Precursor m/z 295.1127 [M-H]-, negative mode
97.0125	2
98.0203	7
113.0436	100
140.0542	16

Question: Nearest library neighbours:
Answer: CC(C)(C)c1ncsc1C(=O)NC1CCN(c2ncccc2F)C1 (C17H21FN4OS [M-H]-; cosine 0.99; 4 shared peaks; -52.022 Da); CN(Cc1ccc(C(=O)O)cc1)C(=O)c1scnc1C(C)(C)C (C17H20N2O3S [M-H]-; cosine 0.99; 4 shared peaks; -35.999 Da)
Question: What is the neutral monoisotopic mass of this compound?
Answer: 296.1195
Question: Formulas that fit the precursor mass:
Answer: C14H20N2O3S (+1.7 ppm), C6H16F4N6O3 (-6.8 ppm), C13H23Cl2FN2 (-7.6 ppm), C14H17FN2O4 (+9.3 ppm), C11H22Cl2N4O (+9.8 ppm); 34 CHNOPSFCl formulas within 10 ppm
Question: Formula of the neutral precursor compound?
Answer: C14H20N2O3S
Question: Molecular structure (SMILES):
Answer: CC(C)(C)c1ncsc1C(=O)N1CCC(C(=O)O)CC1
Question: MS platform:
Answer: Bruker timsTOF Pro 2
Question: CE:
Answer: 40 eV
Question: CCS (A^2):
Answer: 175.9
